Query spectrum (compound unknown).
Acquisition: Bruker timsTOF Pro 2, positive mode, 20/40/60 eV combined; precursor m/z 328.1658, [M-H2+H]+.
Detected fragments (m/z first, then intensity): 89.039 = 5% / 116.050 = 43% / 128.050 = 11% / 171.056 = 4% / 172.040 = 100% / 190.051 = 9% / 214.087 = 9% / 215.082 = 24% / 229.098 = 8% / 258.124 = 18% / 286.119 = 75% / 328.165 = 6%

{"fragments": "286.119 C15H16N3O3+, 258.124 C14H16N3O2+, 229.098 C13H13N2O2+, 215.082 C12H11N2O2+, 214.087 C13H12NO2+, 172.040 C10H6NO2+, 128.050 C9H6N+, 116.050 C8H6N+", "formula": "C18H23N3O3", "rdbe": "9", "groups": "amide; urea; benzene ring; piperidine; furan", "smiles": "Cc1cccc2c(C(=O)N3CCCC(NC(=O)N(C)C)C3)coc12"}
